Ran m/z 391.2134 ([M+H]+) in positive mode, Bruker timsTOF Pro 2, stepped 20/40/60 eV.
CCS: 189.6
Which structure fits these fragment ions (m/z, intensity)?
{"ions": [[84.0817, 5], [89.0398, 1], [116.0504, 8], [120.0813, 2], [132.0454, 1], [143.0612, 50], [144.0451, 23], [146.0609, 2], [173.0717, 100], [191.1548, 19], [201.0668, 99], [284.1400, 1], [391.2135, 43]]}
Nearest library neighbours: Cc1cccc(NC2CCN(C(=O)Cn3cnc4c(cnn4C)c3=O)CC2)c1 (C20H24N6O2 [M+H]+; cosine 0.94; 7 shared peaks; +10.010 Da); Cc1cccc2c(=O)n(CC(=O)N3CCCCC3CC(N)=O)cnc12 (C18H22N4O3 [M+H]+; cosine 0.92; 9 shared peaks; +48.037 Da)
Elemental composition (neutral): C23H26N4O2
Major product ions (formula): 201.0668 C11H9N2O2+; 191.1548 C12H19N2+; 173.0717 C10H9N2O+; 144.0451 C9H6NO+; 143.0612 C9H7N2+
Which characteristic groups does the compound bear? amide; aniline nitrogen; benzene ring; piperidine; pyrimidine
Report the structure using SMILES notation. Cc1ccccc1NC1CCN(C(=O)Cn2cnc3c(C)cccc3c2=O)CC1
